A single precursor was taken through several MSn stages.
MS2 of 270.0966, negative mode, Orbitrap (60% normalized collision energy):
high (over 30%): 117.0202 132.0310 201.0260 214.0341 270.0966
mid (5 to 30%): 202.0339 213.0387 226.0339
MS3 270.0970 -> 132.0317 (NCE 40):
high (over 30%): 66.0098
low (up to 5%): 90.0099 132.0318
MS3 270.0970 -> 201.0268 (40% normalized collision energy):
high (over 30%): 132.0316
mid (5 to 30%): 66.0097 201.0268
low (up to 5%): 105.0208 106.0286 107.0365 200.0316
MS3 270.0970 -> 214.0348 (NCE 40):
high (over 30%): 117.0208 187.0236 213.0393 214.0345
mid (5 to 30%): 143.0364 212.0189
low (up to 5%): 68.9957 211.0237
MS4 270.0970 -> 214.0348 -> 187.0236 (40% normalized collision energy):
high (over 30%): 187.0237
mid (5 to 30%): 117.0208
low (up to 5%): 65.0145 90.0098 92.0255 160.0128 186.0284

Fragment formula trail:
C11H11F3N5- -(C6H9F3)-> C5H2N5-
C11H11F3N5- -(C4H8)-> C7H3F3N5- -(CHN)-> C6H2F3N4-
Adduct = [M-H]-
Formula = C11H12F3N5
Smiles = C1CCCN(c2nc(C(F)(F)F)nc3nc[nH]c23)C1
